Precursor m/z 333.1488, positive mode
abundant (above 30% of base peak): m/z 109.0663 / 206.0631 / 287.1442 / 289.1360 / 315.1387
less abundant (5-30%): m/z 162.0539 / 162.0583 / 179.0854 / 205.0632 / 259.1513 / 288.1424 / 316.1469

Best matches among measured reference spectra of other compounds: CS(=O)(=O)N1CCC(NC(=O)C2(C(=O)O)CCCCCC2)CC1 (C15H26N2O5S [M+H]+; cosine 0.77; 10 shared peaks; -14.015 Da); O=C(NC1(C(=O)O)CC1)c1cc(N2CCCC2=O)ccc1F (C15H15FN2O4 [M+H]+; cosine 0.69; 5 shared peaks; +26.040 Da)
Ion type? [M+H]+
Candidate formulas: C13H22FN4O3P (+0.5 ppm), C14H24N2O5S (+2.8 ppm), C13H26ClFO6 (+4.0 ppm), C9H25ClN6O3S (+5.4 ppm), C13H27Cl2FN2O2 (-5.5 ppm); 56 CHNOPSFCl formulas within 10 ppm
Formula: C14H24N2O5S
Which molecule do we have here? 1-[(1-methanesulfonylpiperidin-4-yl)carbamoyl]cyclohexane-1-carboxylic acid
2D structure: CS(=O)(=O)N1CCC(NC(=O)C2(C(=O)O)CCCCC2)CC1
Instrument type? Bruker timsTOF Pro 2
Energy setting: 20 eV
CCS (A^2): 169.7
